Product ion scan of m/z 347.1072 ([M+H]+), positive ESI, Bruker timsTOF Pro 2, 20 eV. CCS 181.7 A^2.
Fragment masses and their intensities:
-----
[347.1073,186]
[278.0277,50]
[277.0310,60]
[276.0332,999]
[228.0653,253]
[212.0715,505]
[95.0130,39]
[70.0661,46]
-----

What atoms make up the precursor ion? C17H19N2O4S+
What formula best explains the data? C17H18N2O4S
Unsaturation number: 10
Annotated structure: O=C(c1ccco1)N1CCc2cc(S(=O)(=O)N3CCCC3)ccc21
